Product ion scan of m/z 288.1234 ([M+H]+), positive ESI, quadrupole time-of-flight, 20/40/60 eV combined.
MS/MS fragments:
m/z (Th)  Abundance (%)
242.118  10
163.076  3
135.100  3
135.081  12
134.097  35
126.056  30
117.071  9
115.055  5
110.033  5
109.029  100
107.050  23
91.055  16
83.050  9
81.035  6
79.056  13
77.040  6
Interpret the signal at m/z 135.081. C9H11O+. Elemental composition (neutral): C16H17NO4. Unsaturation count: 9. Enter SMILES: CCC(NC(=O)c1coc(C)c1)(C(=O)O)c1ccccc1.
